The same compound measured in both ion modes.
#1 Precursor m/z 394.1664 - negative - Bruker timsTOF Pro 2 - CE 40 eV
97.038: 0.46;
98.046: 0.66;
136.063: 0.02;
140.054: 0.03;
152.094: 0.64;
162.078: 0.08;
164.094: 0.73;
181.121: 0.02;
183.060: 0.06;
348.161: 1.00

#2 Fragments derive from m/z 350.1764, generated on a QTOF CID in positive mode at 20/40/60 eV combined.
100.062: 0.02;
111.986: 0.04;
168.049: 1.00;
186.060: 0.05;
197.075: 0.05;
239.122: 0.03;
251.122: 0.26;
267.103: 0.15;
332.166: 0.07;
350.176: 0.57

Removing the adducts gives 349.1682 from 394.1664 as [M+HCOO]-, 349.1691 from 350.1764 as [M+H]+.
1. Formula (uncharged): C15H23N7OS
2. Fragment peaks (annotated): from the [M+HCOO]- precursor, 348.161 C15H22N7OS-, 164.094 C7H10N5-, 162.078 C7H8N5-, 152.094 C6H10N5-, 98.046 C2H4N5-
3. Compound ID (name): N5-[1-(2-tert-butyl-1,3-thiazole-4-carbonyl)piperidin-4-yl]-1H-1,2,4-triazole-3,5-diamine
4. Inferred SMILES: CC(C)(C)c1nc(C(=O)N2CCC(Nc3nc(N)n[nH]3)CC2)cs1
